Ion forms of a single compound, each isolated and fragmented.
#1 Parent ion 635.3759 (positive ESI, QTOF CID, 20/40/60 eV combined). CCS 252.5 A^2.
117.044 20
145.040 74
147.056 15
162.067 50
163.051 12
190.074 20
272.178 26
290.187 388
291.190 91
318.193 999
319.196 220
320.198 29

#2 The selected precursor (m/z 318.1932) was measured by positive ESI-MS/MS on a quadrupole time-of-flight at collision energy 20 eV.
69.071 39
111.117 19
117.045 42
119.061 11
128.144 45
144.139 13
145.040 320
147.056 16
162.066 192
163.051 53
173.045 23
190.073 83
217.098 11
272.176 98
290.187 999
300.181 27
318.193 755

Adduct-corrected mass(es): 317.1843 from 635.3759 as [2M+H]+; 317.1859 from 318.1932 as [M+H]+.
Q: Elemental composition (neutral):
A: C16H23N5O2
Q: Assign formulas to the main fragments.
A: from the [M+H]+ precursor, 190.073 C8H8N5O+, 163.051 C8H7N2O2+, 145.040 C8H5N2O+, 128.144 C8H18N+, 117.045 C7H5N2+
Q: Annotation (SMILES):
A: CC(C)(C)CCC(CO)NC(=O)c1cncc(-n2ccnn2)c1
